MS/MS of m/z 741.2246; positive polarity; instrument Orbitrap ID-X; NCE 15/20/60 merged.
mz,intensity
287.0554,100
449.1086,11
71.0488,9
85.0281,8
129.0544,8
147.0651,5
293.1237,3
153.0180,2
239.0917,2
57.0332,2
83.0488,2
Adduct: [M+H]+
Formula: C33H40O19
Rdbe: 14
Groups: phenol; alcohol; glycoside; benzene ring
Smiles: CC1OC(OCC2OC(Oc3c(-c4ccc(O)cc4)oc4cc(O)cc(O)c4c3=O)C(OC3OC(C)C(O)C(O)C3O)C(O)C2O)C(O)C(O)C1O
Name: Clitorin
Reported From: Lysimachia nummularia, Lysimachia fortunei and 12 more
